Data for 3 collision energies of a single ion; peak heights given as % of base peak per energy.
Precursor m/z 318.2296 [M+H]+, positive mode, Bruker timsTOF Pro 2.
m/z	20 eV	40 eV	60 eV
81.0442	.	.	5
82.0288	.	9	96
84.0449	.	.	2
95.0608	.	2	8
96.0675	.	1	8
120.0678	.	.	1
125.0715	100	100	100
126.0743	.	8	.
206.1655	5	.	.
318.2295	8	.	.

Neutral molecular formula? C17H27N5O
Resolved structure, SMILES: CCN1CCCC(CN(C)Cc2ccon2)C1c1cnn(C)c1
